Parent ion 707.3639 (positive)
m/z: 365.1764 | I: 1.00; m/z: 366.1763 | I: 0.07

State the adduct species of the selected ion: [2M+Na]+
What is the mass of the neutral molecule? 342.1856
Predicted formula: C19H23FN4O
The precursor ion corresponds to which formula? C38H46F2N8NaO2+
MS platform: Bruker timsTOF Pro 2
Collision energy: 40 eV
Collision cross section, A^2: 272.9
